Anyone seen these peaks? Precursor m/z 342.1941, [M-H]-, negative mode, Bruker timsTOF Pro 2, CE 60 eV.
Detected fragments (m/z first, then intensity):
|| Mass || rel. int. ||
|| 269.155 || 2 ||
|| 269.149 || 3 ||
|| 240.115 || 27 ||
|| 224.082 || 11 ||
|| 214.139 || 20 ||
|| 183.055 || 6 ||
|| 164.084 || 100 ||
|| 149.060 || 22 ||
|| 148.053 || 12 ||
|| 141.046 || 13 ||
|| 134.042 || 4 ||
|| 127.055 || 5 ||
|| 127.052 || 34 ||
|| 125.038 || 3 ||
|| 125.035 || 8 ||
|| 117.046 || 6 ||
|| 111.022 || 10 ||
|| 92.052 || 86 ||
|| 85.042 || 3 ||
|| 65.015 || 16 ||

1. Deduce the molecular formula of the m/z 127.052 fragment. C5H7N2O2-
2. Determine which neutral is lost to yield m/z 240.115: C4H10N2O
3. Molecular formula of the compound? C18H25N5O2
4. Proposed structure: CN(CC(N)=O)CC(=O)Nc1cc(C(C)(C)C)nn1-c1ccccc1
5. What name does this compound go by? 2-({[(3-tert-butyl-1-phenyl-1H-pyrazol-5-yl)carbamoyl]methyl}(methyl)amino)acetamide
